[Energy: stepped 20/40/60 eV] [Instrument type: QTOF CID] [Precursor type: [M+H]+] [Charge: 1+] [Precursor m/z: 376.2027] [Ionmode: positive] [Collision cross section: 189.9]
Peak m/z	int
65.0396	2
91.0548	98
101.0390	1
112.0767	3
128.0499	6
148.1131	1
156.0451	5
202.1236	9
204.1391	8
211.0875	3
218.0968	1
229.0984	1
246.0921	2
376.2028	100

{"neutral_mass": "375.1947", "precursor_ion": "C23H26N3O2+", "fragments": "204.1391 C13H18NO+; 202.1236 C13H16NO+; 156.0451 C10H6NO+; 128.0499 C9H6N+; 91.0548 C7H7+", "formula": "C23H25N3O2", "groups": "amide, tertiary amine, benzene ring, pyridine", "smiles": "O=C(NCC1CN(Cc2ccccc2)CCCO1)c1ccnc2ccccc12"}
